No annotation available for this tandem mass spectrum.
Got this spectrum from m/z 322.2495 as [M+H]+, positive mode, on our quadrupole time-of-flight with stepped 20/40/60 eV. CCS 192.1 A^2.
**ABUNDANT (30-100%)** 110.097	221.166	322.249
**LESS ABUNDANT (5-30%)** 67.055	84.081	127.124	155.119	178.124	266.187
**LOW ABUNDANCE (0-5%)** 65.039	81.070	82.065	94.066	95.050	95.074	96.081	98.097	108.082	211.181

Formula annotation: C18H31N3O2
Elucidated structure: CC(C)(C)NC(=O)CN1CCC(CNC(=O)C2CC=CC2)CC1
